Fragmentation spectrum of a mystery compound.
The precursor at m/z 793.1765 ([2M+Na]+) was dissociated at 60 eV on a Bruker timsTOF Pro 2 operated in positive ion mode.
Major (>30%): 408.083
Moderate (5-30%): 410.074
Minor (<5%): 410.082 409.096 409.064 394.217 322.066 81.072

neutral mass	385.0919
precursor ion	C38H38N6NaO4S4+
formula	C19H19N3O2S2
groups	amide; benzene ring; thiophene; thiazole
smiles	CNC(=O)c1ccc(CN(C)C(=O)Cc2csc(-c3ccsc3)n2)cc1
